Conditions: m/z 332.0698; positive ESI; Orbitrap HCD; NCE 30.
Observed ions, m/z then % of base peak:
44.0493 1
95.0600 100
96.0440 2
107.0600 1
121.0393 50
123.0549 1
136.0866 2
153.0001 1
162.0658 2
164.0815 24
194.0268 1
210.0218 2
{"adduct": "[M+H]+", "formula": "C15H13N3O4S", "name": "piroxicam", "smiles": "CN1C(C(=O)Nc2ccccn2)=C(O)c2ccccc2S1(=O)=O"}
